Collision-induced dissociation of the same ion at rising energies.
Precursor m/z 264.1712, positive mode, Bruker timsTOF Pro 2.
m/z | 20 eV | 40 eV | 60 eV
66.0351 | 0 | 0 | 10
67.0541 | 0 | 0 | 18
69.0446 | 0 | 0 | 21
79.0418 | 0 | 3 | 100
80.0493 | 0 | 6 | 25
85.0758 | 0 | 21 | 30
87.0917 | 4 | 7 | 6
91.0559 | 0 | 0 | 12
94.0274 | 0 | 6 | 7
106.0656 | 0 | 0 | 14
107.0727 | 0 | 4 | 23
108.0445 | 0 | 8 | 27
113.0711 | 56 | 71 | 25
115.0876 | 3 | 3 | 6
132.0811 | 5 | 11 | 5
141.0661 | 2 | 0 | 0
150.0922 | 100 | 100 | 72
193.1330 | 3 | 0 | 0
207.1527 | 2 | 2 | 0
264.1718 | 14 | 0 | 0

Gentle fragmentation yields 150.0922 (C9H12NO+) as the main ion, while stronger fragmentation makes 79.0418 (C5H5N+) the main ion.
1. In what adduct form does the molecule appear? [M+H]+
2. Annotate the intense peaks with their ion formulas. 150.0922 C9H12NO+; 132.0811 C9H10N+; 113.0711 C5H9N2O+; 108.0445 C6H6NO+; 107.0727 C7H9N+; 106.0656 C7H8N+; 91.0559 C7H7+; 85.0758 C4H9N2+
3. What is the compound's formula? C14H21N3O2
4. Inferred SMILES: CC(C)Cc1c[nH]c(C(=O)N2CCN(C)C(=O)C2)c1
